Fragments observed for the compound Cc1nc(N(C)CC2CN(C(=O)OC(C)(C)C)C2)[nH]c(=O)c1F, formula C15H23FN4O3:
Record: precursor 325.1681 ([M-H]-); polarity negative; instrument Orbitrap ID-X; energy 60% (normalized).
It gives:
41.998 : 1.000; 57.034 : 0.547; 73.065 : 0.130; 127.031 : 0.141; 154.041 : 0.030; 156.057 : 0.071; 166.041 : 0.039; 196.088 : 0.321; 225.115 : 0.082
